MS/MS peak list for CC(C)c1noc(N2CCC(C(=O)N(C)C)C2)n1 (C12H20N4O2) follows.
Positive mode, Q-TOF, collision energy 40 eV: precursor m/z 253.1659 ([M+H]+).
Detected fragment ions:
{"msms": [[69.009, 9, "C2HN2O+"], [72.045, 100, "C3H6NO+"], [96.045, 7, "C5H6NO+"], [98.061, 2, "C5H8NO+"], [111.056, 2, "C5H7N2O+"], [112.076, 2, "C6H10NO+"], [113.084, 2], [114.092, 2, "C6H12NO+"], [124.040, 6], [126.091, 2, "C7H12NO+"], [169.098, 4]]}
